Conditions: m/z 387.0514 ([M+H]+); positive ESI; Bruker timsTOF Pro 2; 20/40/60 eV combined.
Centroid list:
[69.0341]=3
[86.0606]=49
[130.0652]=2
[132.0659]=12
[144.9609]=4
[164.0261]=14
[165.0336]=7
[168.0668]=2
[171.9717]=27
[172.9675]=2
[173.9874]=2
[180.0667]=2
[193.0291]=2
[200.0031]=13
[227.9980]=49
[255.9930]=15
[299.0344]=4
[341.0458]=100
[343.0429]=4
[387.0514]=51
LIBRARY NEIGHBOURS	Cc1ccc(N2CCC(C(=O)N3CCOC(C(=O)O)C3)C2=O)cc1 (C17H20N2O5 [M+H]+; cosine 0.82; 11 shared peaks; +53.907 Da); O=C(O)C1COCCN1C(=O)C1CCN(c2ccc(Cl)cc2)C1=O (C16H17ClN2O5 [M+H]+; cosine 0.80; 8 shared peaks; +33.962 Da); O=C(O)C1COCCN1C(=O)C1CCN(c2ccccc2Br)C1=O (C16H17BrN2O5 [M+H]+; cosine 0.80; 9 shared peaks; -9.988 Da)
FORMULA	C16H16Cl2N2O5
FRAGMENTS	341.0458 C15H15Cl2N2O3+; 227.9980 C10H8Cl2NO+; 86.0606 C4H8NO+
NEUTRAL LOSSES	CH2O2 (formic acid (or H2O + CO)) to 341.0458
SMILES	O=C(O)C1CN(C(=O)C2CCN(c3cc(Cl)ccc3Cl)C2=O)CCO1
